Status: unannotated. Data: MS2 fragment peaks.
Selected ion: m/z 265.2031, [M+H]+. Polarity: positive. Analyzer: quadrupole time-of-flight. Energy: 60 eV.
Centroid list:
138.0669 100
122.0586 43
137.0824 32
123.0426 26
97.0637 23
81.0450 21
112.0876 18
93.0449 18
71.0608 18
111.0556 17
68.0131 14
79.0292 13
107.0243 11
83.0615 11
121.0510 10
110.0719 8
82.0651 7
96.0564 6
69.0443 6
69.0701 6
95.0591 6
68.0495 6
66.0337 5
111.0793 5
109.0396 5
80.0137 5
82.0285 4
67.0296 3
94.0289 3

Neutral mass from [M+H]+: 265.2031 - 1.0073 = 264.1958 Da.
Candidates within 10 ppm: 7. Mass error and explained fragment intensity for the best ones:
C14H24N4O +3.1 ppm, 99%
C12H29N2O2P -3.2 ppm, 35%
C13H29ClN2O -3.9 ppm, 22%
C13H28O5 +8.1 ppm, 19%
C7H21FN10 +8.9 ppm, 33%
Scoring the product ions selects C14H24N4O (mass error +3.1 ppm, RDBE 5).
Fragment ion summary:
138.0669 C6H8N3O+, loss of C8H17N
137.0824 C6H9N4+, loss of C8H16O
123.0426 C5H5N3O+, loss of C9H20N
97.0637 C6H9O+, loss of C8H16N4
81.0450 C4H5N2+, loss of C10H20N2O
Fragment-to-structure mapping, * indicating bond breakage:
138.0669 *C(=O)c1c(C)nn(C)c1N
This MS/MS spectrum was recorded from Cc1nn(C)c(N)c1C(=O)NCC1CCCC1(C)C, which has the formula C14H24N4O.
No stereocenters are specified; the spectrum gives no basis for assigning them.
